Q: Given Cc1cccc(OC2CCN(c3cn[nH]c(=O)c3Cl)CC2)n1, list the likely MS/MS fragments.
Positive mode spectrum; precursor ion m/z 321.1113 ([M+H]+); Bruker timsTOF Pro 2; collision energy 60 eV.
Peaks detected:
strong (>30%): 92.050 [C6H6N+] 158.012 [C5H5ClN3O+]
medium (5-30%): 87.995 110.060 [C6H8NO+] 128.985 [C4H2ClN2O+] 129.994 [C4H3ClN2O+] 140.027 155.996 [C5H3ClN3O+]
weak (<5%): 72.985 100.980 103.006 [C3H4ClN2+] 112.991 [C4H2ClN2+] 123.044 126.010 127.018 142.007 148.052 154.006 154.042 184.027 [C7H7ClN3O+]
